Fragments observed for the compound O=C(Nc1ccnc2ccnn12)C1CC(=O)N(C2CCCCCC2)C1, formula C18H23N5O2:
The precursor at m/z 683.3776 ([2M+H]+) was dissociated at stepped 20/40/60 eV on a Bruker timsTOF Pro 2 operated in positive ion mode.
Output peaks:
S (> 30 %): m/z 342.192
M (5–30 %): m/z 135.067 [C6H7N4+], 135.070 [C8H9NO+], 126.130 [C8H16N+], 223.144, 135.086, 217.076
W (≤ 5 %): m/z 217.063, 217.073, 137.131
